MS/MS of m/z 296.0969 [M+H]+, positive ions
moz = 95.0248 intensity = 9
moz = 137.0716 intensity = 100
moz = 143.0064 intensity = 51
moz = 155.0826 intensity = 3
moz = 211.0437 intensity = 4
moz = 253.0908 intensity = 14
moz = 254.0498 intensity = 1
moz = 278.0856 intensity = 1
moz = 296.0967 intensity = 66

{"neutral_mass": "295.0888", "formula": "C14H15ClFN3O", "smiles": "CC(C)n1cnc(C(=O)NCc2ccc(Cl)cc2F)c1", "name": "N-[(4-chloro-2-fluorophenyl)methyl]-1-(propan-2-yl)-1H-imidazole-4-carboxamide", "instrument": "Bruker timsTOF Pro 2", "collision_energy": "20 eV", "ccs": "174.4"}
